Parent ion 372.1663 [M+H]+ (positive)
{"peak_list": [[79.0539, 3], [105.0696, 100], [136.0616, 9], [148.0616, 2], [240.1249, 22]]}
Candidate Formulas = C18H21N5O4 (-0.9 ppm), C12H22N9O3P (+1.9 ppm), C15H27F2NO5S (+3.3 ppm), C12H27Cl2N7O2 (-3.5 ppm); 34 CHNOPSFCl formulas within 5 ppm
Formula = C18H21N5O4
Neutral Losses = C5H8O4 (an anhydropentose) to 240.1249
Smiles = OCC1OC(n2cnc3c(NCCc4ccccc4)ncnc32)C(O)C1O
Instrument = Orbitrap ID-X
Collision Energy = NCE 60%
